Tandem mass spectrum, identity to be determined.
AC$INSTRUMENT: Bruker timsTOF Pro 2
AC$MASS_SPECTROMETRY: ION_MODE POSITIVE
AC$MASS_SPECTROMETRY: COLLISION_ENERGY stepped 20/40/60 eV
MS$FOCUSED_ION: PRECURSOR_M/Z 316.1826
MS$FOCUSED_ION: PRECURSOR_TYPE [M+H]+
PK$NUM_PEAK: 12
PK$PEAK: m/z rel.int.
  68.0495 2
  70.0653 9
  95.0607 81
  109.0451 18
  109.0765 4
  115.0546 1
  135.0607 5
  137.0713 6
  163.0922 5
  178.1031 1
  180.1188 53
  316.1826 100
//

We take [M+H]+, so the intact neutral weighs 316.1826 - 1.0073 = 315.1753 Da.
Of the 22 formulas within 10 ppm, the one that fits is C18H22FN3O (+2.0 ppm, RDBE 9).
MS2 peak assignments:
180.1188 C11H15FN+, loss of C7H8N2O
163.0922 C11H12F+, loss of C7H11N3O
137.0713 C7H9N2O+, loss of C11H14FN
135.0607 C9H8F+, loss of C9H15N3O
109.0451 C7H6F+, loss of C11H17N3O; fluorobenzyl
95.0607 C5H7N2+, loss of C13H16FNO
70.0653 C4H8N+, loss of C14H15FN2O; pyrrolinium (proline/pyrrolidine immonium)
Likely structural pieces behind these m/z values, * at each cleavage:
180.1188 *N1CCCC1Cc1cccc(F)c1
163.0922 *CCCC(*)Cc1cccc(F)c1
137.0713 *C(=O)CCc1cnn(C)c1
135.0607 *CC(*)Cc1cccc(F)c1
Identification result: 1-{2-[(3-fluorophenyl)methyl]pyrrolidin-1-yl}-3-(1-methyl-1H-pyrazol-4-yl)propan-1-one (C18H22FN3O) with SMILES Cn1cc(CCC(=O)N2CCCC2Cc2cccc(F)c2)cn1.
